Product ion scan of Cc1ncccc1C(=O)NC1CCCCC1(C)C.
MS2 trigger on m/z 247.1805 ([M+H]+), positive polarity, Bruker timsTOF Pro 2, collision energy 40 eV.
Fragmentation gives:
|| m/z (Th) || INTENSITY || label ||
|| 65.039 || 3 || C5H5+ ||
|| 92.050 || 46 || C6H6N+ ||
|| 94.065 || 5 || C6H8N+ ||
|| 120.045 || 100 || C7H6NO+ ||
|| 122.061 || 9 || C7H8NO+ ||
|| 126.128 || 2 || C8H16N+ ||
|| 137.072 || 30 || C7H9N2O+ ||
|| 247.181 || 7 || C15H23N2O+ ||
